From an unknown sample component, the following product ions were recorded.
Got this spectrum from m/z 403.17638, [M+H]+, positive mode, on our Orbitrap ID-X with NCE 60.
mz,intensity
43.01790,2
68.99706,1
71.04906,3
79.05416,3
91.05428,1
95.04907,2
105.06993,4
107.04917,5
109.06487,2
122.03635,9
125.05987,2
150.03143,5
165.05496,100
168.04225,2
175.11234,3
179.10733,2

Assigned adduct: [M+H]+. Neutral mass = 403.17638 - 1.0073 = 402.1691 Da.
Against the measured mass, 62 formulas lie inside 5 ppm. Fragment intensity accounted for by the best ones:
C23H22N4O3 -0.2 ppm, 98%
C19H27FO8 +0.3 ppm, 100%
C13H20F2N10O3 +0.8 ppm, 98%
C15H26N6O5S +1.4 ppm, 100%
C22H26O7 +3.1 ppm, 100%
Parsimony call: C22H26O7 (+3.1 ppm, RDBE 10) beats C19H27FO8, which covers the fragments equally but needs more heteroatom kinds.
Taking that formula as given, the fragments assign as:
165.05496 C9H9O3+, loss of C13H18O4
150.03143 C8H6O3+, loss of C14H21O4
122.03635 C7H6O2+, loss of C15H21O5
107.04917 C7H7O+, loss of C15H20O6
105.06993 C8H9+, loss of C14H18O7
Fragmentation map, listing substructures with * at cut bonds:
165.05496 *C(=O)c1c(C)cc(OC)cc1O
107.04917 *c1cc(C)c(*)c(O)c1
The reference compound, CCCC1=CC2=C(CO1)C(=O)C(C)(O)C(OC(=O)c1c(C)cc(OC)cc1O)C2, has the formula C22H26O7.
